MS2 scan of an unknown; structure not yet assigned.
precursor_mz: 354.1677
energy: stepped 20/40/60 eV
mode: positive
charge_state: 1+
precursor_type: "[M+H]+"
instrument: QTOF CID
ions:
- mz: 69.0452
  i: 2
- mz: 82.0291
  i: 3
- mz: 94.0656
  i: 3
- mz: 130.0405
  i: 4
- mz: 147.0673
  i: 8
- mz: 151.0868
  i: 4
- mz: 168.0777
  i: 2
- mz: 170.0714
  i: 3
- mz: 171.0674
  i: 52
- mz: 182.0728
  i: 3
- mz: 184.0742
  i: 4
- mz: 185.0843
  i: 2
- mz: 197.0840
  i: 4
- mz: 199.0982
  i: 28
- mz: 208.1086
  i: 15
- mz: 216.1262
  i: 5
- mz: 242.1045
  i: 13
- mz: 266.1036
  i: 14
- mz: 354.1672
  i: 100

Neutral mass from [M+H]+: 354.1677 - 1.0073 = 353.1604 Da.
Neutral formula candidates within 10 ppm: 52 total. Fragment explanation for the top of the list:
C17H19N7O2 +1.1 ppm, 100%
C14H20FN7O3 -2.1 ppm, 92%
C16H23N3O6 +4.9 ppm, 92%
The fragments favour C17H19N7O2 (+1.1 ppm; RDBE 12).
Main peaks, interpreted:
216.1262 C11H14N5+, loss of C6H6N2O2
208.1086 C10H14N3O2+, loss of C7H6N4
199.0982 C11H11N4+, loss of C6H9N3O2
197.0840 C11H9N4+, loss of C6H11N3O2
171.0674 C9H7N4+, loss of C8H13N3O2
170.0714 C10H8N3+, loss of C7H12N4O2
147.0673 C7H7N4+, loss of C10H13N3O2
130.0405 C7H4N3+, loss of C10H16N4O2
Which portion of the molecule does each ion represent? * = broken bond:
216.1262 *N1CCC(Nc2ncc3cccnc3n2)C1
208.1086 *C1CCN(c2cc(=O)n(C)c(=O)n2C)C1
199.0982 *CCC(C*)Nc1ncc2cccnc2n1
197.0840 *CCC(C*)Nc1ncc2cccnc2n1
Compound: Cn1c(N2CCC(Nc3ncc4cccnc4n3)C2)cc(=O)n(C)c1=O; Formula: C17H19N7O2
